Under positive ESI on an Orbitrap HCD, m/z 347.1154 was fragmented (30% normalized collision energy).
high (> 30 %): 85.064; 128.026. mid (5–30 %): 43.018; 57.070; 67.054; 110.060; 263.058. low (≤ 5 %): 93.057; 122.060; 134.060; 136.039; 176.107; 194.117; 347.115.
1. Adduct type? [M+H]+
2. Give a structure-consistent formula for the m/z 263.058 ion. C13H12ClN2O2+
3. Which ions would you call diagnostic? 57.070 = butyl cation
4. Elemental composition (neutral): C18H19ClN2O3
5. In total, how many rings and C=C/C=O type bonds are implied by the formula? 10
6. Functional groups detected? urea, benzene ring, aryl chloride
7. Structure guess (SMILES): O=C(Nc1ccc(Cl)cc1)Nc1cccc(OCC2CCCO2)c1
